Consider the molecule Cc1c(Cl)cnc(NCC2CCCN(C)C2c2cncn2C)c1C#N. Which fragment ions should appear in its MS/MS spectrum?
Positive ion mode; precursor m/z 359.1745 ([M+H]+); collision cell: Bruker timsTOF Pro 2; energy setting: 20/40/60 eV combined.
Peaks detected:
110.0969[100]
359.1753[50]
83.0612[37]
192.1502[32]
328.1329[31]
180.1502[30]
95.0625[29]
135.0923[13]
